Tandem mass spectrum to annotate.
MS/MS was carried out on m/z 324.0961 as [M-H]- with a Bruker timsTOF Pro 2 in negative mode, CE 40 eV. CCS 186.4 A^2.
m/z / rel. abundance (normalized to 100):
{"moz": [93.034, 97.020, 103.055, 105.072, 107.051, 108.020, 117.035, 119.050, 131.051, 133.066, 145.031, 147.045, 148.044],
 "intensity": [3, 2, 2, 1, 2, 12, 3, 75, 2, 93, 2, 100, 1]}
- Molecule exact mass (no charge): 325.1038
- Precursor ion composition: C15H13F3N3O2-
- Peak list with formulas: 147.045 C9H7O2-, 133.066 C9H9O-, 119.050 C8H7O-
- Assign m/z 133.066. C9H9O-
- Precursor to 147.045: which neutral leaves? C6H6F3N3
- Give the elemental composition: C15H14F3N3O2
- Determine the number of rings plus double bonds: 9
- Structural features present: amide; benzene ring; pyrazole; trifluoromethyl
- Assigned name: N-[1-(2,2,2-trifluoroethyl)-1H-pyrazol-4-yl]-3,4-dihydro-2H-1-benzopyran-3-carboxamide
- Propose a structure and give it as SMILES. O=C(Nc1cnn(CC(F)(F)F)c1)C1COc2ccccc2C1
